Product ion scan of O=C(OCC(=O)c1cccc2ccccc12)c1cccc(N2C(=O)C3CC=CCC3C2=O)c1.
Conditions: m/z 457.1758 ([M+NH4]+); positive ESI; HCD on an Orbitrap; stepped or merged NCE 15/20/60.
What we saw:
major (> 30 %): 254.0810 [C15H12NO3+]. moderate (5–30 %): 170.0593 [C11H8NO+],226.0856 [C14H12NO2+],440.1502. minor (≤ 5 %): 132.0436 [C8H6NO+],172.0387 [C10H6NO2+],200.0335 [C11H6NO3+].
